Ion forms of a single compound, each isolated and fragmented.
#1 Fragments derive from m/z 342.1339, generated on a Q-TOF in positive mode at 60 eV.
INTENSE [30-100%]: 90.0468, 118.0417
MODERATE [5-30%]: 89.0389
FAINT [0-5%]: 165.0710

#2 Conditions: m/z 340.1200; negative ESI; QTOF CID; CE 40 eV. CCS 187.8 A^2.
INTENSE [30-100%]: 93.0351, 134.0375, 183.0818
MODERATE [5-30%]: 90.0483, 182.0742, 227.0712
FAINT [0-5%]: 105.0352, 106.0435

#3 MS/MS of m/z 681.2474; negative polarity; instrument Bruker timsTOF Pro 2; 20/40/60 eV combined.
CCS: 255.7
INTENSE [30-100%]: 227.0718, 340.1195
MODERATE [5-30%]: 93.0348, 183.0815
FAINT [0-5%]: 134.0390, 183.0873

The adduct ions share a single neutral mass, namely 341.1266 from 342.1339 as [M+H]+, 341.1273 from 340.1200 as [M-H]-, 341.1273 from 681.2474 as [2M-H]-.
Question: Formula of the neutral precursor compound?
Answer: C19H19NO5
Question: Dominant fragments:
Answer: from the [2M-H]- precursor, 340.1195 C19H18NO5-; 183.0815 C13H11O-; 93.0348 C6H5O-
Question: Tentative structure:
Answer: O=C(O)C1COCCN1C(=O)c1ccc(COc2ccccc2)cc1
